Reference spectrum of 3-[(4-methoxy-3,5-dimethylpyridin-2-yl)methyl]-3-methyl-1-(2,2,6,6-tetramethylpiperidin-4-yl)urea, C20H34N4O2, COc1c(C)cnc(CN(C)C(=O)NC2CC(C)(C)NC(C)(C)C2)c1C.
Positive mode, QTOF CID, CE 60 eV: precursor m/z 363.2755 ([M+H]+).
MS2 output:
STRONG [over 30%] | 93.070, 120.081, 150.092
MEDIUM [5 to 30%] | 77.039, 81.070, 91.055, 92.050, 110.061, 123.117, 181.134, 183.150
WEAK [up to 5%] | 82.065, 84.045, 138.092
